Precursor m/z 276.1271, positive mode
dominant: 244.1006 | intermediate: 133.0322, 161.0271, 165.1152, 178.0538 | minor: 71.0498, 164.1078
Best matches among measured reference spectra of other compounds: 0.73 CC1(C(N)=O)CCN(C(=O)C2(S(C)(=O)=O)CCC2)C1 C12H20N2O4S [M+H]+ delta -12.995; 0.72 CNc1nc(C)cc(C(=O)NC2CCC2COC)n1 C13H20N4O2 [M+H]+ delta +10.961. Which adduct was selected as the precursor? [M+H]+. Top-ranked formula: C12H21NO4S. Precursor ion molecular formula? C12H22NO4S+. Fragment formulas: 244.1006 C11H18NO3S+; 178.0538 C6H12NO3S+; 165.1152 C10H15NO+; 161.0271 C6H9O3S+; 133.0322 C5H9O2S+; 71.0498 C4H7O+. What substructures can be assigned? amide, sulfone, methoxy. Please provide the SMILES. COC1CCCC1NC(=O)C1(S(C)(=O)=O)CCC1. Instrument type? Bruker timsTOF Pro 2. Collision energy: 20 eV. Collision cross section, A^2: 158.9.
